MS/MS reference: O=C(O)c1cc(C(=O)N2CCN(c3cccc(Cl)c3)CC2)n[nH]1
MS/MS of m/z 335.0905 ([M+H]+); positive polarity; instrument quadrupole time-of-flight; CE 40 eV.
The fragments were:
STRONG (> 30 %): 121.004	139.014	190.062	274.039. MEDIUM (5–30 %): 108.045	154.042	164.046	174.011.
Ion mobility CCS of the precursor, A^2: 184.0
